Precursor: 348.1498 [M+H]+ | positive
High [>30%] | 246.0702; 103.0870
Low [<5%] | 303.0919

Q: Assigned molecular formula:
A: C16H21N5O2S
Q: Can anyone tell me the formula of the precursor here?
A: C16H22N5O2S+
Q: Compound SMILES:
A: CCNC(=O)CNC(=O)Nc1nnc(C(C)(C)c2ccccc2)s1
Q: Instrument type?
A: Bruker timsTOF Pro 2
Q: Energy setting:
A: 20 eV
Q: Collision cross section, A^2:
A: 187.1
